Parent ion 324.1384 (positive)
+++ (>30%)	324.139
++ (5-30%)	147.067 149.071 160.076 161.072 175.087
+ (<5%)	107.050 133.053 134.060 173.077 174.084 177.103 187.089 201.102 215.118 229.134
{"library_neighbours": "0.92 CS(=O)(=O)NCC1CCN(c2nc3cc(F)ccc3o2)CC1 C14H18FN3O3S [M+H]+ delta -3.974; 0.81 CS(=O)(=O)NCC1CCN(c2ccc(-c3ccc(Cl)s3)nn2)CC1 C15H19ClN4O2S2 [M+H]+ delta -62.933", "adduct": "[M+H]+", "formula": "C15H21N3O3S", "smiles": "Cc1ccc2oc(N3CCC(CNS(C)(=O)=O)CC3)nc2c1", "instrument": "Bruker timsTOF Pro 2", "collision_energy": "20/40/60 eV combined", "ccs": "173.3"}
